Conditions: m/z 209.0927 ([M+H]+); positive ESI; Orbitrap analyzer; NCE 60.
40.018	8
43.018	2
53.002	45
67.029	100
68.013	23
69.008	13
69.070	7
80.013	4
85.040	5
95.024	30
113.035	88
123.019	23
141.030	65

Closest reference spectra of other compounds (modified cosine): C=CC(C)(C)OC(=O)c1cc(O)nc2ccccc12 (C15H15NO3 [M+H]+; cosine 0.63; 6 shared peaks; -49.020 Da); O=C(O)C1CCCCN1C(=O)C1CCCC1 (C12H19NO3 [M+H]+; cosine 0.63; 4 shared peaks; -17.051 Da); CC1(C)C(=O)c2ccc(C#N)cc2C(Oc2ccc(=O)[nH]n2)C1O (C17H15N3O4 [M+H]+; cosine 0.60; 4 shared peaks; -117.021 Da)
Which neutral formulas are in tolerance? C7H13FN2O4 (-2.5 ppm), C10H12N2O3 (+3.0 ppm), C8H14F2N2S (+4.1 ppm), C8H17O4P (-4.9 ppm)
Which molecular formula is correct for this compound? C10H12N2O3
Identify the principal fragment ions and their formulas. 141.030 C5H5N2O3+, 113.035 C4H5N2O2+, 67.029 C3H3N2+
Hydrogen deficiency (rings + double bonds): 6
Molecular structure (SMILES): O=C(O)c1ccc(OC2CCCC2)nn1
Name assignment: 6-(Cyclopentyloxy)pyridazine-3-carboxylic acid
